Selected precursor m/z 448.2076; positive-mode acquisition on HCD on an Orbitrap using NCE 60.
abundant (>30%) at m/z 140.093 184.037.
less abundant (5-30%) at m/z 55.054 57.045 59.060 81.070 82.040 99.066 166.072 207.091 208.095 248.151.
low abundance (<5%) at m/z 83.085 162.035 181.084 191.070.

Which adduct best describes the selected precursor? [M+H]+
Monoisotopic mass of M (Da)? 447.1994
Assign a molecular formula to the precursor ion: C21H25F3N7O+
Annotate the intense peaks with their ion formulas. 55.054 C4H7+
Which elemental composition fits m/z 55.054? C4H7+
Lost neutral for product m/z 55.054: C17H18F3N7O
Top-ranked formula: C21H24F3N7O
How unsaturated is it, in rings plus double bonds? 12
Which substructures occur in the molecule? amide, nitrile, benzene ring, trifluoromethyl
In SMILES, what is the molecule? CNc1nc(C)nc(NC2CCCC(C(=O)NCc3ccc(C#N)cc3C(F)(F)F)C2)n1
